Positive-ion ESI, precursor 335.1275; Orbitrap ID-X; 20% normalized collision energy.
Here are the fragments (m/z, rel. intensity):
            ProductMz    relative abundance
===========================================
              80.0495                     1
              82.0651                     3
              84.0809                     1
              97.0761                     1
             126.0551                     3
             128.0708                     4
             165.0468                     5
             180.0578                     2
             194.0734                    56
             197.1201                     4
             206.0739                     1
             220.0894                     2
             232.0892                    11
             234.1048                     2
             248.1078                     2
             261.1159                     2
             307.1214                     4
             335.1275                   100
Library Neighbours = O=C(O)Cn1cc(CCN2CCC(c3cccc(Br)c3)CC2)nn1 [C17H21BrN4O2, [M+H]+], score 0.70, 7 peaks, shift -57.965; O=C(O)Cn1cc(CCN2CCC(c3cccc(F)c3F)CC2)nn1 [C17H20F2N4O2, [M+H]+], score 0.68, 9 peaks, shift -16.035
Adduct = [M+H]+
Candidate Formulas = C9H19ClN10S (-0.3 ppm), C16H19ClN4O2 (+1.7 ppm), C15H19N4O3P (+2.2 ppm), C22H19FS (+3.2 ppm), C22H14N4 (-4.9 ppm); 38 CHNOPSFCl formulas within 5 ppm
Formula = C16H19ClN4O2
Precursor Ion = C16H20ClN4O2+
Fragments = 194.0734 C11H13ClN+; 165.0468 C10H10Cl+; 82.0651 C5H8N+
Smiles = O=C(O)Cn1cc(CCN2CCCC2c2cccc(Cl)c2)nn1
